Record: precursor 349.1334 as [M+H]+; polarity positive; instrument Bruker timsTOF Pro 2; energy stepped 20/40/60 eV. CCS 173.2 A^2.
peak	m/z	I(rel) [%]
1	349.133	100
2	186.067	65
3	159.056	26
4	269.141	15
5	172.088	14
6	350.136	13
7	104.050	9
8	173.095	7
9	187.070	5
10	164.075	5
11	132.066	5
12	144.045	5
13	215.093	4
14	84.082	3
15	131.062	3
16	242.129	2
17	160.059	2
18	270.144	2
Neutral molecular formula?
C16H20N4O3S
Which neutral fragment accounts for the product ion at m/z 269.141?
CH4O2S
Which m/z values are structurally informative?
84.082 = tetrahydropyridinium (piperidine type)
Please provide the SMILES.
Cc1ccc(-n2cnnc2)c(C(=O)N2CCCC(S(C)(=O)=O)C2)c1
What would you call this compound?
3-methanesulfonyl-1-[5-methyl-2-(4H-1,2,4-triazol-4-yl)benzoyl]piperidine
